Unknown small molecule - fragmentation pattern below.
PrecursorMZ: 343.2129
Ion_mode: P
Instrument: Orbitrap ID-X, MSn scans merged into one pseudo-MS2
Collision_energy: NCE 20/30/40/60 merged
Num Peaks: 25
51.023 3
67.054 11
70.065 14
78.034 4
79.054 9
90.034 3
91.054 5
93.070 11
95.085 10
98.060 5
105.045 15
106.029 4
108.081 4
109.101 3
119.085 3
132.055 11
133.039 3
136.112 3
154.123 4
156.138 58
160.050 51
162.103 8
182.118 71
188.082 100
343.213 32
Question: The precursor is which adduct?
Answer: [M+H]+
Question: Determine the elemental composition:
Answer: C19H26N4O2
Question: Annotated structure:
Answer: CCn1ncc2ccc(NC(=O)N3CCCC3C3CCOCC3)cc21
